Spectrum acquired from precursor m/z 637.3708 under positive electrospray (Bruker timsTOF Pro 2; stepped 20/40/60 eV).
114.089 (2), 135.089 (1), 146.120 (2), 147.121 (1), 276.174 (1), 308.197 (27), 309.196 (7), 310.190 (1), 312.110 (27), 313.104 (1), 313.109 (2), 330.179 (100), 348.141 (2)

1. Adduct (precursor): [2M+Na]+
2. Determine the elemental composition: C16H25N3O3
3. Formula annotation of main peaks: 330.179 C16H25N3NaO3+
4. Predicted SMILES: COCC1CC(OC)CN1C(=O)Cc1n[nH]c2c1CCCC2
